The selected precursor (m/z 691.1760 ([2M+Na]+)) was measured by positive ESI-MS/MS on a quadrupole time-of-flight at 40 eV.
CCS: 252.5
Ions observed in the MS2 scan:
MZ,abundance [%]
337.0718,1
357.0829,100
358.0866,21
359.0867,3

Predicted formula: C17H13F3N2O2.
